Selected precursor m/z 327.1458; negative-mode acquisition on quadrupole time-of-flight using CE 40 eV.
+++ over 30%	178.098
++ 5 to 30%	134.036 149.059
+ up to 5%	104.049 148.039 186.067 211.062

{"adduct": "[M-H]-", "formula": "C17H20N4O3", "smiles": "c1(=O)oc2c(C(=O)Nc3cc(C(CC)CC)n[nH]3)cccc2n1C"}
